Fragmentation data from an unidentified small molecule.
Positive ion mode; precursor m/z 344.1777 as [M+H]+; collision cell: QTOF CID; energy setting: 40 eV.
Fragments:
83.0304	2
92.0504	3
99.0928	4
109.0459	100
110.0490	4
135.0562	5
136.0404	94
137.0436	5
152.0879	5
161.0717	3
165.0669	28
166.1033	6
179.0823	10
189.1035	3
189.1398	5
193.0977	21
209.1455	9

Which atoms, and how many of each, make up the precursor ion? C19H23FN3O2+
What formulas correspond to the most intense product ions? 165.0669 C8H9N2O2+, 136.0404 C7H6NO2+, 109.0459 C7H6F+
The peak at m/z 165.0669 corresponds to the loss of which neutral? C11H14FN
Indicative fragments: 109.0459 = fluorobenzyl
Neutral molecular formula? C19H22FN3O2
Detected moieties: amide; tertiary amine; benzene ring; pyridine; aryl fluoride
Which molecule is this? 5-{4-[(4-fluorophenyl)methyl]-1,4-diazepane-1-carbonyl}-2-methyl-1,4-dihydropyridin-4-one
Inferred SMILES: Cc1cc(=O)c(C(=O)N2CCCN(Cc3ccc(F)cc3)CC2)c[nH]1
